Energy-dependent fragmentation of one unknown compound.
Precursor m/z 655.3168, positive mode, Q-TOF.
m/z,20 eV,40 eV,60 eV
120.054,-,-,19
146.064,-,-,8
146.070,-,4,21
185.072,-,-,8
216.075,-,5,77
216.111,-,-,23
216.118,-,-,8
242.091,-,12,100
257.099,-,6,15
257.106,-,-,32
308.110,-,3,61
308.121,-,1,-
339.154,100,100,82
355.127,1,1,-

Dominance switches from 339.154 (C15H20N6NaO2+) to 242.091 (C11H13N3NaO2+) across the collision energy range.
ADDUCT: [2M+Na]+
FRAGMENTS: 339.154 C15H20N6NaO2+; 242.091 C11H13N3NaO2+; 216.111 C10H15N3NaO+; 216.075 C9H11N3NaO2+; 146.070 C6H9N3Na+; 120.054 C4H7N3Na+
FORMULA: C15H20N6O2
SMILES: CN1C(=O)CCC(C(=O)Nc2nccn2C)C1c1nccn1C
NAME: (2S,3S)-1-methyl-N,2-bis(1-methyl-1H-imidazol-2-yl)-6-oxopiperidine-3-carboxamide
